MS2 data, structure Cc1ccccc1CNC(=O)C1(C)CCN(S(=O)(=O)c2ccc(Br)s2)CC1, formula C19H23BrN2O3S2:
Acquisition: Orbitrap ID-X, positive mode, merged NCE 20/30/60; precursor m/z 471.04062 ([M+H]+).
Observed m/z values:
big peaks [> 30 %]: 105.06952 224.86754 | mid-size peaks [5–30 %]: 321.95656 253.89395 257.99460 | small peaks [≤ 5 %]: 364.96218 176.90033 349.95139
